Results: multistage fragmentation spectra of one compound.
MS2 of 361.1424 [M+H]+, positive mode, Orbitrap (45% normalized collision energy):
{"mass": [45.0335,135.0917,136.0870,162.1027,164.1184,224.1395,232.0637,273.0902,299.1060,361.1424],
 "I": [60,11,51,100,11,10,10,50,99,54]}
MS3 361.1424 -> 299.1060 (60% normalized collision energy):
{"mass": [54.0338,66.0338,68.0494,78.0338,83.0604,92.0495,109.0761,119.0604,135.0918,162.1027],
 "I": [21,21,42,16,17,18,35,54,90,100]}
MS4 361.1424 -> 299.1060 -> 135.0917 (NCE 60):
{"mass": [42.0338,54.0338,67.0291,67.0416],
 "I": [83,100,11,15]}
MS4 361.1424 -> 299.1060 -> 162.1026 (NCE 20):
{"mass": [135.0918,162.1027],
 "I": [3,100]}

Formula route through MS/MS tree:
C18H22ClN4O2+ -(C2H6O2)-> C16H16ClN4+
FORMULA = C18H21ClN4O2
CLASS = Pyrazoles
SMILES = Cc1cc(NCCOCCO)n2nc(-c3ccc(Cl)cc3)c(C)c2n1
